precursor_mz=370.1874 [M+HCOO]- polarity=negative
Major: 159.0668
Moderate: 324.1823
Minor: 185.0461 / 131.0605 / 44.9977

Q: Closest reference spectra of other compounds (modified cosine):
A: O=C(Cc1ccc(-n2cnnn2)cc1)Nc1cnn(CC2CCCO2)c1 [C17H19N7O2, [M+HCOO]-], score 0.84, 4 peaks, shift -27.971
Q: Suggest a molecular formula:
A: C18H23N5O
Q: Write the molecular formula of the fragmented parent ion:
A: C19H24N5O3-
Q: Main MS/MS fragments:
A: 324.1823 C18H22N5O-, 185.0461 C9H5N4O-, 159.0668 C8H7N4-, 131.0605 C8H7N2-
Q: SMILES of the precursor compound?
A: O=C(CC1CNC2CCCCC12)Nc1cncc(-c2ccn[nH]2)c1
Q: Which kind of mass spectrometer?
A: Orbitrap ID-X
Q: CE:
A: NCE 60%
